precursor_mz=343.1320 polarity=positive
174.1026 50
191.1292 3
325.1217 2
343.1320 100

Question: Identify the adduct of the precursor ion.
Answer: [M+H]+
Question: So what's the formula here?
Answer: C18H19ClN4O
Question: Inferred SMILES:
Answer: CCn1c(CCNC(=O)Cc2ccc(Cl)cc2)nc2cccnc21
Question: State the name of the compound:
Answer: 2-(4-CHLOROPHENYL)-N-(2-{3-ETHYL-3H-IMIDAZO[4,5-B]PYRIDIN-2-YL}ETHYL)ACETAMIDE
Question: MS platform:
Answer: Orbitrap ID-X
Question: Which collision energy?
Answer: 20% (normalized)
